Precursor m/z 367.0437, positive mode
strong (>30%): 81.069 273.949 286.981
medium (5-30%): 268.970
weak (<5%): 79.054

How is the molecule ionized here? [M+H-H2O]+. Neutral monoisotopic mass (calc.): 384.0466. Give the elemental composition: C17H18Cl2N2O2S. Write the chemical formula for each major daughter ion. 286.981 C11H9Cl2N2OS+, 268.970 C11H7Cl2N2S+, 81.069 C6H9+, 79.054 C6H7+. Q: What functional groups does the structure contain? amide, alcohol, benzene ring, thiazole, aryl chloride. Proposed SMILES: CN(CC1(O)CCCC1)C(=O)c1csc(-c2ccc(Cl)cc2Cl)n1. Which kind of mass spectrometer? Orbitrap ID-X. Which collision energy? NCE 30%.
